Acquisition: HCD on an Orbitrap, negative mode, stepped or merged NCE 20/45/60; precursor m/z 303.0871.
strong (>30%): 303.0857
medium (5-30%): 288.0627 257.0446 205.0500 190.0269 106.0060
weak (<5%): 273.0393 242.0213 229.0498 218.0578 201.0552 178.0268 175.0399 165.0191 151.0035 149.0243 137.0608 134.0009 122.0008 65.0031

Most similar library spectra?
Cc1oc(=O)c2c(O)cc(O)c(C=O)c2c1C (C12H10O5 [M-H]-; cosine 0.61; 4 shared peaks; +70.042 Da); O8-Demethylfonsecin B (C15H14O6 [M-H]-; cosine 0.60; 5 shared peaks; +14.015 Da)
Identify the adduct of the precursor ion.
[M-H]-
Neutral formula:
C16H16O6
What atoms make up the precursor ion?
C16H15O6-
Class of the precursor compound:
Organoheterocyclic compounds > Benzofurans
Report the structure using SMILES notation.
COC1=CC(=O)CC(C)C12Oc1cc(OC)cc(O)c1C2=O
